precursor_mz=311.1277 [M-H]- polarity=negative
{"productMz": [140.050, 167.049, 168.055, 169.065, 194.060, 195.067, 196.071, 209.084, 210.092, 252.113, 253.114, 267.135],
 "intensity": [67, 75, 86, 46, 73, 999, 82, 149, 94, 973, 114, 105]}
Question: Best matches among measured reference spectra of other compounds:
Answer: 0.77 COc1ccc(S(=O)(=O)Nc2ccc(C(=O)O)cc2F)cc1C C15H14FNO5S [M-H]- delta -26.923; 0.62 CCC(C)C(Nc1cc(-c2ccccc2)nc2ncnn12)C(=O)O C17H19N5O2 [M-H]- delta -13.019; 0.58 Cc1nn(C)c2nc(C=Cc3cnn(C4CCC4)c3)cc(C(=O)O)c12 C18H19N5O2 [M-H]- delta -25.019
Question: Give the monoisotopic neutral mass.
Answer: 312.1335
Question: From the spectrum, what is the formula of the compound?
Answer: C15H16N6O2
Question: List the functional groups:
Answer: carboxylic acid; pyridine; pyrazole
Question: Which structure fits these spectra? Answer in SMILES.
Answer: Cn1nc(C)c2c(C(=O)O)cc(C=Cc3cnnn3CC)nc21
Question: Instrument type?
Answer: Bruker timsTOF Pro 2
Question: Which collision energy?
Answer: 40 eV
Question: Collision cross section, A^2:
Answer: 184.8
